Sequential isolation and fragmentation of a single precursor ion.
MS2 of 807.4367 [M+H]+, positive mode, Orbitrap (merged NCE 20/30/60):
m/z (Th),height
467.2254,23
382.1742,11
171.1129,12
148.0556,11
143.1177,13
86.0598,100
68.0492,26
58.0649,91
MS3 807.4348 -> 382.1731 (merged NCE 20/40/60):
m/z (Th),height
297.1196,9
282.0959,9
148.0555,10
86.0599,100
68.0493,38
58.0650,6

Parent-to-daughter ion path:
C42H57F2N8O6+ -(C20H35N5O5)-> C22H22F2N3O+
Q: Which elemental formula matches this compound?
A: C42H56F2N8O6
Q: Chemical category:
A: Amino acids, peptides, and analogues
Q: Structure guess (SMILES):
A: c12ccc(F)cc1[nH]c(-c1[nH]c3cc(F)ccc3c1CC1CC(O)CN1C(=O)C(CC)NC(=O)C(C)NC)c2CC1CC(O)CN1C(=O)C(CC)NC(=O)C(C)NC
Q: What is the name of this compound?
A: Birinapant
